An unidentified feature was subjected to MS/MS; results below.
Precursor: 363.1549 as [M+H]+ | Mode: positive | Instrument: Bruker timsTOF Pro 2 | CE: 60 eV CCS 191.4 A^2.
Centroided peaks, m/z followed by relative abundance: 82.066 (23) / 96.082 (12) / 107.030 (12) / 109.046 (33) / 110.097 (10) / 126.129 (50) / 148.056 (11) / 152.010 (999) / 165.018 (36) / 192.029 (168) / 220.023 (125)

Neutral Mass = 362.1464
Precursor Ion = C19H24FN2O2S+
Fragments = 220.023 C11H7FNOS+, 192.029 C10H7FNS+, 126.129 C8H16N+, 109.046 C7H6F+
Diagnostic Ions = 109.046 = fluorobenzyl
Formula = C19H23FN2O2S
Smiles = CC1(C)CN(C(=O)Cc2nc(-c3ccc(F)cc3)cs2)CC(C)(C)O1
Name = 2-[4-(4-fluorophenyl)-1,3-thiazol-2-yl]-1-(2,2,6,6-tetramethylmorpholin-4-yl)ethan-1-one
